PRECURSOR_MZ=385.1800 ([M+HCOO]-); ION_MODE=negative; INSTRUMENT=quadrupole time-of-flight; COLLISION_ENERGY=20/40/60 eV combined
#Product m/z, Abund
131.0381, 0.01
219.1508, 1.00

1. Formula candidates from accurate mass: C17H28N2O3S (-0.8 ppm), C22H25FO2 (-6.1 ppm), C13H27F2N4O2P (-6.4 ppm), C13H28N2O8 (-8.1 ppm), C12H26ClFN6O2 (+8.3 ppm); 41 CHNOPSFCl formulas within 10 ppm
2. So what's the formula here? C17H28N2O3S
3. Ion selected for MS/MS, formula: C18H29N2O5S-
4. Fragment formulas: 219.1508 C13H19N2O-
5. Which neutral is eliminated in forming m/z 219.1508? C5H10O4S
6. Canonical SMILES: CCN(C(=O)NC(c1ccccc1)C(C)C)C(C)CS(C)(=O)=O
